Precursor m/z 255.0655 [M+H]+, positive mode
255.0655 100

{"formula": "C15H10O4", "precursor_ion": "C15H11O4+", "instrument": "Orbitrap ID-X", "collision_energy": "NCE 20%"}
